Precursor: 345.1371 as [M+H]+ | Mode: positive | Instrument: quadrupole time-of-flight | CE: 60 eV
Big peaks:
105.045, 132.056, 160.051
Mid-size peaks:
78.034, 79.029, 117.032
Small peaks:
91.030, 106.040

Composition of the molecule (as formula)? C17H17FN4O3. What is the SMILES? Cc1nn2cccnc2c1C(=O)NCC(O)COc1cccc(F)c1.
